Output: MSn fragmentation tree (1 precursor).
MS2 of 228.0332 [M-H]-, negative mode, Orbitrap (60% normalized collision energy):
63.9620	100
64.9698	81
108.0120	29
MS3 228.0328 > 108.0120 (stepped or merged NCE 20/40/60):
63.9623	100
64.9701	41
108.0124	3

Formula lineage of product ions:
C9H10NO4S- -(C7H4O2)-> C2H6NO2S-
Q: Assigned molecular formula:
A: C9H11NO4S
Q: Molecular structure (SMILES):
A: CN(C)S(=O)(=O)c1cccc(C(=O)O)c1
